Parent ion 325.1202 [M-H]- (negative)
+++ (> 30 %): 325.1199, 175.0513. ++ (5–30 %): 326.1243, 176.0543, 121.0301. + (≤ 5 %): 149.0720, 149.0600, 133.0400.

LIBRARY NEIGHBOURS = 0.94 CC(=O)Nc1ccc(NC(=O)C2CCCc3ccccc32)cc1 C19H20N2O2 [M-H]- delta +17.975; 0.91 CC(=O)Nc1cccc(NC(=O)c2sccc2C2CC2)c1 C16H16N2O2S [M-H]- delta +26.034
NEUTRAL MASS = 326.1267
FORMULA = C18H18N2O4
FRAGMENTS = 175.0513 C9H7N2O2-; 149.0720 C8H9N2O-; 133.0400 C7H5N2O-; 121.0301 C7H5O2-
SMILES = CC(=O)Nc1cccc(NC(=O)Cc2ccc3c(c2)OCCO3)c1
INSTRUMENT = Bruker timsTOF Pro 2
COLLISION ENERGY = 20 eV
CCS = 187.1
